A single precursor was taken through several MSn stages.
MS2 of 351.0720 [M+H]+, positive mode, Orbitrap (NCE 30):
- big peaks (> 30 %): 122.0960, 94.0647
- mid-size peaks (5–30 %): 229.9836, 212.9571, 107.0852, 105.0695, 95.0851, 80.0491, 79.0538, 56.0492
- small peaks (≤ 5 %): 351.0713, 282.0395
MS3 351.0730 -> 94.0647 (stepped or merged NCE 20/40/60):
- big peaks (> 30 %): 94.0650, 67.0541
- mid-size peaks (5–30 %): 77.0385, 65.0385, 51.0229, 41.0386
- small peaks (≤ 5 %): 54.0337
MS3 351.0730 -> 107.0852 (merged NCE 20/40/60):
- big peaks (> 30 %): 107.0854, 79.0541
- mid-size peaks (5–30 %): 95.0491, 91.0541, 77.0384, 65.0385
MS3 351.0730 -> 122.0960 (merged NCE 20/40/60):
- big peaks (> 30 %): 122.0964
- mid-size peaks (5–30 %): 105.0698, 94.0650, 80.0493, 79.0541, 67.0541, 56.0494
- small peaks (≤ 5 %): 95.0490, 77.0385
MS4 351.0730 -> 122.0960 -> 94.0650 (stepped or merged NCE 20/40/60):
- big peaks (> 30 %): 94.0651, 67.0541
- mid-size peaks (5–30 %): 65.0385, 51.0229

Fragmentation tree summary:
C17H17ClFN2OS+ -(C11H9ClFNOS)-> C6H8N+
C17H17ClFN2OS+ -(C9H6ClFN2OS)-> C8H11+
C17H17ClFN2OS+ -(C9H5ClFNOS)-> C8H12N+ -(C2H4)-> C6H8N+
Formula: C17H16ClFN2OS
Smiles: O=C(NN=CC1CC2CCC1C2)c1sc2cc(F)ccc2c1Cl
